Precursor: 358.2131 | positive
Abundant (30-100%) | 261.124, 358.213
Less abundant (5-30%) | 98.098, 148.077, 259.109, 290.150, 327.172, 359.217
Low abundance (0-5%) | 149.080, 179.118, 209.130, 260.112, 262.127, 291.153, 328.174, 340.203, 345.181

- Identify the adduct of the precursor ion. [M+H]+
- Best-fit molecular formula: C20H27N3O3
- Fragment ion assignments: 327.172 C19H23N2O3+; 290.150 C15H20N3O3+; 261.124 C14H17N2O3+
- What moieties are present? amide; lactam; benzene ring
- Structure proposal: CNC(=O)c1ccc(CN(C)C(=O)C2CC(=O)N(C3CCCC3)C2)cc1
- Instrument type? Bruker timsTOF Pro 2
- Collision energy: 20 eV
- Collision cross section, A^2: 181.5
